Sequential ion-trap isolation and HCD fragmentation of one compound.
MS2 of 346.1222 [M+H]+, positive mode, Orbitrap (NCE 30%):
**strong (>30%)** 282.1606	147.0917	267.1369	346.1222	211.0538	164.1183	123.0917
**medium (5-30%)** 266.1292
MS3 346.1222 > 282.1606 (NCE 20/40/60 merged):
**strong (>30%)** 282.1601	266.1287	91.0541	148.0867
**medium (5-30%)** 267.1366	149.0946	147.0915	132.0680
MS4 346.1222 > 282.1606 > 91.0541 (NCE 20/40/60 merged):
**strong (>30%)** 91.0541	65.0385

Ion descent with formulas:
C17H20N3O3S+ -(O2S)-> C17H20N3O+ -(C10H13N3O)-> C7H7+
Determine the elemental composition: C17H19N3O3S
Enter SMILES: Cc1cc2c(cc1NC(=O)Cc1ccccc1)N(C)S(=O)(=O)N2C
